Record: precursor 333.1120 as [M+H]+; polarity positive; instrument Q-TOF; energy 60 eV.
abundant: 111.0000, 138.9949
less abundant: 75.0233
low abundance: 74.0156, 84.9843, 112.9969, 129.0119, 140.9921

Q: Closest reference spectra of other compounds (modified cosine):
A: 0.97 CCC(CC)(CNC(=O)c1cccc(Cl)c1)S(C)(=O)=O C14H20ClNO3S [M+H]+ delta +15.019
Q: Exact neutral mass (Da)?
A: 332.1040
Q: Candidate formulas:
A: C16H17ClN4O2 (+2.2 ppm), C8H21ClN6O4S (+4.1 ppm), C11H17ClF4N4O (+6.1 ppm); 81 CHNOPSFCl formulas within 10 ppm
Q: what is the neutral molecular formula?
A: C16H17ClN4O2
Q: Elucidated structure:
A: O=C(Nc1cn[nH]c1)C1CCCN(C(=O)c2ccc(Cl)cc2)C1
